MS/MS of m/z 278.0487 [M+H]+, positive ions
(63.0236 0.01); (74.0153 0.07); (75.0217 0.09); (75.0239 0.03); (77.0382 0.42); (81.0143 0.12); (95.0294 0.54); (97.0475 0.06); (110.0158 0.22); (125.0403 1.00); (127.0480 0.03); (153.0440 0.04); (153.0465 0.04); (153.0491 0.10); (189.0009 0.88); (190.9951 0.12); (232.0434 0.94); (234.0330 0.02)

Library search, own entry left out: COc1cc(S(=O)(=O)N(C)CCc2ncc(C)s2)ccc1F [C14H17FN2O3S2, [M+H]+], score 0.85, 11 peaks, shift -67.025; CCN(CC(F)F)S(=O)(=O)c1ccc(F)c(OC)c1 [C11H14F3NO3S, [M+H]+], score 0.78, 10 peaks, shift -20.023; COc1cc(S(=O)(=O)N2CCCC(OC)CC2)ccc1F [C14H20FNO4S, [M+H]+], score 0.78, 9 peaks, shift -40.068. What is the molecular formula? C10H12FNO5S. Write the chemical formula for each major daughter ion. 232.0434 C9H11FNO3S+; 125.0403 C7H6FO+; 110.0158 C6H3FO+; 95.0294 C6H4F+; 81.0143 C5H2F+; 77.0382 C6H5+; 75.0217 C6H3+; 74.0153 C6H2+. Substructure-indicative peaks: 77.0382 = phenyl. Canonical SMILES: COc1cc(S(=O)(=O)N(C)CC(=O)O)ccc1F. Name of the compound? 2-(N-methyl-4-fluoro-3-methoxybenzenesulfonamido)acetic acid. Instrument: Bruker timsTOF Pro 2. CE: stepped 20/40/60 eV. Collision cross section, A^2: 153.6.
